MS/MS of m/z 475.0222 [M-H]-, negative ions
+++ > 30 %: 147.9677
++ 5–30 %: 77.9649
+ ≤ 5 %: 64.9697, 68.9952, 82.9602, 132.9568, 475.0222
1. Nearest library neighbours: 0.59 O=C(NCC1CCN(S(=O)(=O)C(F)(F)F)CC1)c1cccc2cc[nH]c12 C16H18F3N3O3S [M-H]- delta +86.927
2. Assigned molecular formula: C16H14F6N2O4S2
3. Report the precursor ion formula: C16H13F6N2O4S2-
4. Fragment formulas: 77.9649 NO2S-
5. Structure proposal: O=S(=O)(NC(c1ccccc1)C(NS(=O)(=O)C(F)(F)F)c1ccccc1)C(F)(F)F
6. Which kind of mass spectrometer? Orbitrap ID-X
7. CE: NCE 20/30/60 merged
